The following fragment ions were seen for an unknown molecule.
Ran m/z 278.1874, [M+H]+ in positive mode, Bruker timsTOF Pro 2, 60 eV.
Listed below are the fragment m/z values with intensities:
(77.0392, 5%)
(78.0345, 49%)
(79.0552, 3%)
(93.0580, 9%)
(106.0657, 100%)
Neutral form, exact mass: 277.1790. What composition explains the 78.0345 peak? C5H4N+. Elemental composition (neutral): C15H23N3O2. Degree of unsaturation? 6. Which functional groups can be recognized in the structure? amide, pyridine. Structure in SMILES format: C(Cc1ccccn1)NC(=O)C(=O)N(CC)CCCC. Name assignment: N-butyl-N-ethyl-N'-[2-(pyridin-2-yl)ethyl]ethanediamide.
